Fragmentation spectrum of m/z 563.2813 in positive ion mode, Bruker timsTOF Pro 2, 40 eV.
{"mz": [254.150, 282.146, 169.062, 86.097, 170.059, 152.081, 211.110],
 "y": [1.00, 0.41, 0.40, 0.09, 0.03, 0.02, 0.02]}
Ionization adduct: [2M+H]+
Any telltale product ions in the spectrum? 86.097 = leucine/isoleucine immonium
Identify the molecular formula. C13H19N3O4
Predicted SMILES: COc1cc(C(=O)N2CCNC(=O)C2CC(C)C)on1
